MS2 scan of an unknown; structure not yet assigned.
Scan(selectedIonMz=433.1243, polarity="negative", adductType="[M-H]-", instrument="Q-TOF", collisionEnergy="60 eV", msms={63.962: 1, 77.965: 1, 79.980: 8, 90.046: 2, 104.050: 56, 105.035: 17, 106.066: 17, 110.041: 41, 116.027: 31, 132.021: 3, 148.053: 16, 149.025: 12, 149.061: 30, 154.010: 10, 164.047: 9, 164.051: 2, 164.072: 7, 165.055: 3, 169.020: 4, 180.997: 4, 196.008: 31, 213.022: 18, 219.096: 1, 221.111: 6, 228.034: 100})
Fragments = 228.034 C9H10NO4S-; 213.022 C9H9O4S-; 196.008 C8H6NO3S-; 149.061 C9H9O2-; 116.027 C8H4O-; 110.041 C6H5FN-; 106.066 C7H8N-; 104.050 C7H6N-
Formula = C21H23FN2O5S
Rdbe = 11
Groups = ester, amide, methoxy, sulfonamide, benzene ring, piperidine, aryl fluoride
Smiles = COC(=O)Cc1ccc(S(=O)(=O)N2CCC(C(=O)Nc3ccc(F)cc3)CC2)cc1
